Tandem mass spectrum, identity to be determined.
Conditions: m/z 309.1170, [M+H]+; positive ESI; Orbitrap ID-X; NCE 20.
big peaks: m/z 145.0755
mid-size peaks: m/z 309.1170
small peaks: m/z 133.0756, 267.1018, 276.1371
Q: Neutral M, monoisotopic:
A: 308.1096
Q: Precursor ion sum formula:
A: C17H17N4S+
Q: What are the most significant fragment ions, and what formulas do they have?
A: 145.0755 C9H9N2+
Q: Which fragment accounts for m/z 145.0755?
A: C9H9N2+
Q: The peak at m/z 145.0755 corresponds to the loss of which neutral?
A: C8H8N2S
Q: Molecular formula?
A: C17H16N4S
Q: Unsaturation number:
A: 12
Q: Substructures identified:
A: thioether, benzene ring, imidazole
Q: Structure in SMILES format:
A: Cn1c(CSc2nc3ccccc3n2C)nc2ccccc21
